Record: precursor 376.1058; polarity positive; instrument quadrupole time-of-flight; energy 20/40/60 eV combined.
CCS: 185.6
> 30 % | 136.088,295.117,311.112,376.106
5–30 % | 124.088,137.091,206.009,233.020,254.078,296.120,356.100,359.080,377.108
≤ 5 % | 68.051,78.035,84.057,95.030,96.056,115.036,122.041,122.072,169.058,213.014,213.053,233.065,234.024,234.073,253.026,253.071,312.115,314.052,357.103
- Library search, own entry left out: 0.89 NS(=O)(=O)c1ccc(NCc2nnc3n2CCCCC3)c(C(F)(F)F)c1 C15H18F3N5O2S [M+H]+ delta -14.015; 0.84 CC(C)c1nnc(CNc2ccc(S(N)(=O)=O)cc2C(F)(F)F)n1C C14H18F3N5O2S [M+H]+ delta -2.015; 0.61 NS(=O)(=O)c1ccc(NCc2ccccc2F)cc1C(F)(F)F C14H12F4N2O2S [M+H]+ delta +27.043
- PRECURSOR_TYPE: [M+H]+
- Monoisotopic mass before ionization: 375.0977
- Proposed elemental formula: C14H16F3N5O2S
- Predicted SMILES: Cc1nnc(CNc2ccc(S(N)(=O)=O)cc2C(F)(F)F)n1C1CC1
